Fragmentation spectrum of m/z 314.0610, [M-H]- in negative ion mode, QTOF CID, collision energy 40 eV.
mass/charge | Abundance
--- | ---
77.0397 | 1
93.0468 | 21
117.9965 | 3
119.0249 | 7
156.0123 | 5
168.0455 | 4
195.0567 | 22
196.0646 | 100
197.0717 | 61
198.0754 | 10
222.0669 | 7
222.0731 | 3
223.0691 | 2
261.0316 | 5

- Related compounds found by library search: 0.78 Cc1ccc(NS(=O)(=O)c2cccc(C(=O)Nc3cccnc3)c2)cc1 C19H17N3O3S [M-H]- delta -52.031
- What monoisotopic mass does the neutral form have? 315.0678
- Candidate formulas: C15H13N3O3S (+1.6 ppm), C10H8F3N7O2 (-2.8 ppm), C7H18ClN7OS2 (-6.4 ppm), C16H14NO4P (+7.1 ppm), C7H12ClF2N7O3 (+7.8 ppm); 62 CHNOPSFCl formulas within 10 ppm
- Neutral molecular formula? C15H13N3O3S
- Identify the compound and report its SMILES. C#CCNS(=O)(=O)c1cccc(C(=O)Nc2ccncc2)c1
